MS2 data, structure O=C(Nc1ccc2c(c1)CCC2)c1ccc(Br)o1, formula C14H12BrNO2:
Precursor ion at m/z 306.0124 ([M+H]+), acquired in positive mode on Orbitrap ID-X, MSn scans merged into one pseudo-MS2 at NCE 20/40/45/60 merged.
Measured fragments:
+++ (above 30% of base peak): 116.933 [C3H2Br+] 172.923 [C5H2BrO2+] 306.013 [C14H13BrNO2+]
++ (5-30%): 66.010 [C4H2O+] 77.038 [C6H5+] 105.070 [C8H9+] 117.057 [C8H7N+] 132.081 [C9H10N+] 160.076 [C10H10NO+]
+ (below 5%): 53.002 79.054 95.049 115.054 [C9H7+] 144.928 [C4H2BrO+]
